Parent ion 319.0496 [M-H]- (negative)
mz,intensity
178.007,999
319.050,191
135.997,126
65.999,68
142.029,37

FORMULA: C15H13ClN2O4
FRAGMENTS: 178.007 C9H5ClNO-; 142.029 C9H4NO-; 65.999 C3NO-
SMILES: O=C(O)C1CCN(C(=O)c2cc(-c3cccc(Cl)c3)on2)C1
INSTRUMENT: Bruker timsTOF Pro 2
COLLISION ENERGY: stepped 20/40/60 eV
CCS: 177.2
